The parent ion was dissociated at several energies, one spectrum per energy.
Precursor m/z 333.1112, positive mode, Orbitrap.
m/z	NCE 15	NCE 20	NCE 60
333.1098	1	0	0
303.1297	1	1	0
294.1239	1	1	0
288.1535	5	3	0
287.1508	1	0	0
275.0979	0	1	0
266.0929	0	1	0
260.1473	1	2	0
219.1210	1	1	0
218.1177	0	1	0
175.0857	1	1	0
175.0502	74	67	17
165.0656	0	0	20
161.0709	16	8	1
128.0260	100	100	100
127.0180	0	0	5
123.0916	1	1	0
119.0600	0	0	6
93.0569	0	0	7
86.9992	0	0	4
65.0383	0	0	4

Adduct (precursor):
[M+H]+
Which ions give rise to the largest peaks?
175.0502 C9H7N2O2+, 128.0260 C6H7ClN+
Elemental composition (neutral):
C16H17ClN4O2
Resolved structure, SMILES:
CN(Cc1cc(Cl)cn1C)C(=O)c1ccc2[nH]c(=O)n(C)c2c1
